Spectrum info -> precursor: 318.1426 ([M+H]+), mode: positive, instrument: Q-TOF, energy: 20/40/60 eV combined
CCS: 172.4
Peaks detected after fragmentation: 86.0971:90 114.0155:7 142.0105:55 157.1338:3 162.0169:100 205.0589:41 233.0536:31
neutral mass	317.1351
formula	C14H18F3N3O2
groups	amide; piperidine; trifluoromethyl
smiles	FC(F)(F)c1cc(C(=O)NC(C)C(=O)N2CCCCC2)c[nH]1
